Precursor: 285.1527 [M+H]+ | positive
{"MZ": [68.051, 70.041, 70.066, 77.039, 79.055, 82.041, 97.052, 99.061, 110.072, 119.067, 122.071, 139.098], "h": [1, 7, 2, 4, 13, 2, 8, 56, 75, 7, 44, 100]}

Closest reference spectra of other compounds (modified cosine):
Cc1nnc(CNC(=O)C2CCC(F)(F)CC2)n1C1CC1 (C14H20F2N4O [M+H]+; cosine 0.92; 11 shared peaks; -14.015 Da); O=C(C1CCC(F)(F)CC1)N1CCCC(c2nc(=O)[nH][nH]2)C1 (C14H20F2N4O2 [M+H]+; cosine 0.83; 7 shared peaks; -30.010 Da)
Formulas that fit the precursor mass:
C13H18F2N4O (+2.0 ppm), C15H24O3S (+2.8 ppm), C14H27Cl2F (-6.9 ppm), C7H21ClN8O2 (-7.7 ppm); 19 CHNOPSFCl formulas within 10 ppm
Q: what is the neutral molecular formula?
C13H18F2N4O
Fragmentation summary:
139.098 C6H11N4+; 122.071 C6H8N3+; 119.067 C6H9F2+; 110.072 C5H8N3+; 99.061 C6H8F+; 70.041 C2H4N3+
Functional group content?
amide
Suggested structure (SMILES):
O=C(NCc1nncn1C1CC1)C1CCCC(F)(F)C1
Which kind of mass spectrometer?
Bruker timsTOF Pro 2
Which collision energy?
40 eV
CCS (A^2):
163.4
